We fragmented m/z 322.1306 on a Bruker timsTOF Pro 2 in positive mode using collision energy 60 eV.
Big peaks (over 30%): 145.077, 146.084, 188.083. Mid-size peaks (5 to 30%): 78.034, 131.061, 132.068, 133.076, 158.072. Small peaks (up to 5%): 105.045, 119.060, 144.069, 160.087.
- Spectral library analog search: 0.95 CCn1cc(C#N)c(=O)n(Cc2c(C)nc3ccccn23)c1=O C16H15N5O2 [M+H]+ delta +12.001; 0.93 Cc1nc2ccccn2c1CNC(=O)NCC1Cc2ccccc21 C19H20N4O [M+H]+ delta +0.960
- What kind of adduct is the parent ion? [M+H]+
- Possible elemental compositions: C17H15N5O2 (+2.3 ppm), C9H20ClN9S (-5.5 ppm), C12H23F4NS2 (+7.8 ppm); 46 CHNOPSFCl formulas within 10 ppm
- Formula: C17H15N5O2
- Fragment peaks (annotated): 146.084 C9H10N2+, 145.077 C9H9N2+, 132.068 C8H8N2+
- Output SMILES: Cc1nc2ccccn2c1Cn1c(=O)c(C#N)cn(C2CC2)c1=O
